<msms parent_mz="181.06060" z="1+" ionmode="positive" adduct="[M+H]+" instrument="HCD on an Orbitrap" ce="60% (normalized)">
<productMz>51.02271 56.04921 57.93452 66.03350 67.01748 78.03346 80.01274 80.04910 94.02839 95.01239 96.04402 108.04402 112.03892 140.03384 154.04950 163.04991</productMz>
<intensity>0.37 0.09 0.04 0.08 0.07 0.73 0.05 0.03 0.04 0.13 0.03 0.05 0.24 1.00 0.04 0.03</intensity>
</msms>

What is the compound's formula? C8H8N2O3
Structure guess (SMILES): CNC(=O)c1ccc(C(=O)O)cn1
